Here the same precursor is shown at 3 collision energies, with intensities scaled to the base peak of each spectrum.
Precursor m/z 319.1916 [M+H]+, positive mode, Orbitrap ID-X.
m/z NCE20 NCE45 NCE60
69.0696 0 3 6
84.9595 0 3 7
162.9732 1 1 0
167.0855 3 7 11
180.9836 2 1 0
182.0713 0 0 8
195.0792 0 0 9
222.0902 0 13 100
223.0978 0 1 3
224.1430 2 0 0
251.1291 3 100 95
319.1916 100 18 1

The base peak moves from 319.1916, C20H23N4+, at the lowest energy to 222.0902, C13H10N4+, at the highest.
{"formula": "C20H22N4", "smiles": "CCCc1cc(NC2CCCC2)n2c(nc3ccccc32)c1C#N"}
